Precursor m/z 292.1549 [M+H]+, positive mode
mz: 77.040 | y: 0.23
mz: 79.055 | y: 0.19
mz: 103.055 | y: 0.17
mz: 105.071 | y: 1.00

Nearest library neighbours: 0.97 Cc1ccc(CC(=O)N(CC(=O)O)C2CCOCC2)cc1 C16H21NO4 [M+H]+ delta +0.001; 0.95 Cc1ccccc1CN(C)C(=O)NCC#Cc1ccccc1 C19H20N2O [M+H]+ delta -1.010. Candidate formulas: C16H21NO4 (+1.9 ppm), C9H18F5N5 (-2.1 ppm), C11H22ClN5O2 (+4.9 ppm), C6H20ClF2N9 (-7.6 ppm), C13H25NO4S (-9.6 ppm); 17 CHNOPSFCl formulas within 10 ppm. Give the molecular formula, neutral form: C16H21NO4. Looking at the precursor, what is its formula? C16H22NO4+. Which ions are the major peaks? 105.071 C8H9+; 79.055 C6H7+; 77.040 C6H5+. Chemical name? 2-[2-(3-methylphenyl)-N-(oxan-4-yl)acetamido]acetic acid. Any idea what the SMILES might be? Cc1cccc(CC(=O)N(CC(=O)O)C2CCOCC2)c1. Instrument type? Bruker timsTOF Pro 2. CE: 60 eV. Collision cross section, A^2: 167.7.
